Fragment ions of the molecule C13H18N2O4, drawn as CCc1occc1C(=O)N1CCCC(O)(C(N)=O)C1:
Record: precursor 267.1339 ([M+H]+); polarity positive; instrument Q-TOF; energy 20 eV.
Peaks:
peak_mz RA
123.045 1.00
127.087 0.09
222.113 0.09
267.134 0.14
